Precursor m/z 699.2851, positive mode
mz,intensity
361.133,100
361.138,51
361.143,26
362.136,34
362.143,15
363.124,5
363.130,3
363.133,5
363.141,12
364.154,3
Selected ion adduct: [2M+Na]+. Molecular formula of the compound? C17H23FN2O2S. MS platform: Bruker timsTOF Pro 2. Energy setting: 40 eV. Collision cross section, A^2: 253.0.
